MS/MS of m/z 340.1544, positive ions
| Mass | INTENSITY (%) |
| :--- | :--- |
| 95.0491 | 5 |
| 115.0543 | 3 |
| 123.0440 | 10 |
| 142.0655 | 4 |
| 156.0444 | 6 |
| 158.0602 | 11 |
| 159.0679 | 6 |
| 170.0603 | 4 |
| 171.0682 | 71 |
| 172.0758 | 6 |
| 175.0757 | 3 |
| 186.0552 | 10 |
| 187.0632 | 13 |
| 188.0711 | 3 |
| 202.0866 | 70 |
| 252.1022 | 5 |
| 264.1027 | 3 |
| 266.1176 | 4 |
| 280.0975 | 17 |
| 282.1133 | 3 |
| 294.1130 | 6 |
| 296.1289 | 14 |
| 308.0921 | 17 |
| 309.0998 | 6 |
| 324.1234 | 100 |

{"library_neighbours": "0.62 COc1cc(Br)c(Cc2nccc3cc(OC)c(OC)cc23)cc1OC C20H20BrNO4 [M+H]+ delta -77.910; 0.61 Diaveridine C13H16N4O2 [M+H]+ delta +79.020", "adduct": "[M+H]+", "neutral_mass": "339.1471", "candidate_formulas": "C20H21NO4 (+0.2 ppm), C12H25N3O6S (+2.1 ppm), C14H30NO2PS2 (+4.6 ppm), C13H23F6NS (+4.7 ppm), C13H18FN7O3 (+4.7 ppm); 23 CHNOPSFCl formulas within 5 ppm", "formula": "C20H21NO4", "precursor_ion": "C20H22NO4+", "fragments": "324.1234 C19H18NO4+; 296.1289 C18H18NO3+; 280.0975 C17H14NO3+; 202.0866 C12H12NO2+; 171.0682 C11H9NO+", "rdbe": "11", "class": "Organoheterocyclic compounds > Isoquinolines and derivatives > Benzylisoquinolines", "name": "papaverine", "smiles": "COc1ccc(Cc2nccc3cc(OC)c(OC)cc23)cc1OC", "reported_from": "Papaver somniferum, Papaver triniifolium, among others", "instrument": "Orbitrap ID-X", "collision_energy": "NCE 60%"}
